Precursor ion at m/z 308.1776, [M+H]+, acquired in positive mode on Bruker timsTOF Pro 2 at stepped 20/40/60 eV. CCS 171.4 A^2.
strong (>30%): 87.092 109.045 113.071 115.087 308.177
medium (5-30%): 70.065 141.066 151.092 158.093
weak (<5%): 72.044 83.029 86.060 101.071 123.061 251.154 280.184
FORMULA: C16H22FN3O2
GROUPS: lactam, urea, benzene ring, piperazine, aryl fluoride
SMILES: CC1CN(C(=O)NCC(C)(C)c2cccc(F)c2)CC(=O)N1
